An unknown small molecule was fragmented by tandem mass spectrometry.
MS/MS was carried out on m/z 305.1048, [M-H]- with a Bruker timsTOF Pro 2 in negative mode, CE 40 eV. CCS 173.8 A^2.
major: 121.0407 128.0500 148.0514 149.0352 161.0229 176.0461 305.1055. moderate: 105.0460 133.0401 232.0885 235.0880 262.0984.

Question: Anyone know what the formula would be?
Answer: C17H14N4O2
Question: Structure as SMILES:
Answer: n1cc(C(=O)N2CCc3c(nc[nH]c3=O)C2)c2ccccc2c1
